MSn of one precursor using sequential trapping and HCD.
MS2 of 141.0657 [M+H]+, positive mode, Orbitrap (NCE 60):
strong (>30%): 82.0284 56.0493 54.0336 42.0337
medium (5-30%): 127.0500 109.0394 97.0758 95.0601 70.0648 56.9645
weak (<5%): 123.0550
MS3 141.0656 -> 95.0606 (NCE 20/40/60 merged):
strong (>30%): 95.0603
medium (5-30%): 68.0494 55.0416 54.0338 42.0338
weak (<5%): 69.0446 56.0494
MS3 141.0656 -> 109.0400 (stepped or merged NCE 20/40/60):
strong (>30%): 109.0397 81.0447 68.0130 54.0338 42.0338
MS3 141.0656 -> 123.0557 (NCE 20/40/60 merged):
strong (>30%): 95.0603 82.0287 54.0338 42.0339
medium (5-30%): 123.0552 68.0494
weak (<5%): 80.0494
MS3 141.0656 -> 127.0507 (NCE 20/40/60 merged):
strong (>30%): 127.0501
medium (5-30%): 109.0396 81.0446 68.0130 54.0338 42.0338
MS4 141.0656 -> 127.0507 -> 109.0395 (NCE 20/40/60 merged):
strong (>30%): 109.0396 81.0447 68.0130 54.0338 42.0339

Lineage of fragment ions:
C6H9N2O2+ -(CH2O2)-> C5H7N2+
C6H9N2O2+ -(CH4O)-> C5H5N2O+
C6H9N2O2+ -(H2O)-> C6H7N2O+
C6H9N2O2+ -(CH2)-> C5H7N2O2+ -(H2O)-> C5H5N2O+
{"formula": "C6H8N2O2", "smiles": "C(=O)(O)c1c(C)ncn1C"}
